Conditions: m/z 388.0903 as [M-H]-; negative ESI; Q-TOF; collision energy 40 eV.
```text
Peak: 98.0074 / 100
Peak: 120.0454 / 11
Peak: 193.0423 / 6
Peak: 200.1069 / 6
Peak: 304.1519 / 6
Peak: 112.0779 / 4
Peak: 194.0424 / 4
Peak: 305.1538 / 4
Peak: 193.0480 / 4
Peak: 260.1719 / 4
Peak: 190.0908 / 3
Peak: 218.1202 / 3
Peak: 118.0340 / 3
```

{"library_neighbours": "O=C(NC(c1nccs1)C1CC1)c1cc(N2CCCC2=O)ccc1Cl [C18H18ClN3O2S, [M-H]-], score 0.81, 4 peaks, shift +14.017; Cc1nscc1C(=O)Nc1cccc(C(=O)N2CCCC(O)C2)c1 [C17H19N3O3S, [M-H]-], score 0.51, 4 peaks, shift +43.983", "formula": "C19H20ClN3O2S", "precursor_ion": "C19H19ClN3O2S-", "fragments": "193.0423 C11H10ClO-, 120.0454 C7H6NO-, 98.0074 C4H4NS-", "rdbe": "11", "smiles": "Cc1csc(C(NC(=O)c2cc(N3CCCC3=O)ccc2Cl)C2CC2)n1"}
